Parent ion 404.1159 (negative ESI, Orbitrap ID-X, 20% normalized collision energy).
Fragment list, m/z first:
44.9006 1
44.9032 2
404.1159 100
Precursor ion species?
[M-H]-
Elemental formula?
C23H20ClN3O2
Ring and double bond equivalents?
15
